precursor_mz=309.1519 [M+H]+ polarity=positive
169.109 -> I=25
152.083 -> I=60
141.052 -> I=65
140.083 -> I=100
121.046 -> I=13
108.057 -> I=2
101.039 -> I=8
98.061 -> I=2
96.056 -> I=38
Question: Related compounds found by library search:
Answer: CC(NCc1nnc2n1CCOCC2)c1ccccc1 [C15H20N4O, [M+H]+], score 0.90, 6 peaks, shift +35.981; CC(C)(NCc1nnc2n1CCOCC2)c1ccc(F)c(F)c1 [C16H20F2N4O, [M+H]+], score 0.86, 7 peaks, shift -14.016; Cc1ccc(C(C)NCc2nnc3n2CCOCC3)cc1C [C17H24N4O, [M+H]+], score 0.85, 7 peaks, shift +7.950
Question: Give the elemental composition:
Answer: C15H18F2N4O
Question: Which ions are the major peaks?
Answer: 152.083 C7H10N3O+, 141.052 C8H7F2+, 140.083 C6H10N3O+
Question: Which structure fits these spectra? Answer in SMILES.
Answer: CC(NCc1nnc2n1CCOCC2)c1ccc(F)cc1F
Question: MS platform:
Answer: Bruker timsTOF Pro 2
Question: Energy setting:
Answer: 40 eV
Question: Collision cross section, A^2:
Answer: 164.4
